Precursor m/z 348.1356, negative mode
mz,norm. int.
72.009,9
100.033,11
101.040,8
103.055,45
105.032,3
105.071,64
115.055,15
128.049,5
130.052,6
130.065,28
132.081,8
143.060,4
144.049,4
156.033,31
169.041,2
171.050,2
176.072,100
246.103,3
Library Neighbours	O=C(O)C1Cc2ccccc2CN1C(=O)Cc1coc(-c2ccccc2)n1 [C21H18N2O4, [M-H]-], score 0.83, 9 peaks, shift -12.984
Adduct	[M-H]-
Neutral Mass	349.1426
Formula	C20H19N3O3
Precursor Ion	C20H18N3O3-
Fragments	176.072 C10H10NO2-; 156.033 C9H4N2O-; 130.065 C9H8N-; 115.055 C9H7-; 105.071 C8H9-; 103.055 C8H7-; 100.033 C8H4-; 72.009 C2H2NO2-
Smiles	c1(CC(=O)N2Cc3ccccc3CC2C(=O)O)nn(C)c2ccccc12
Instrument	Bruker timsTOF Pro 2
Collision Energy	60 eV
Ccs	189.1
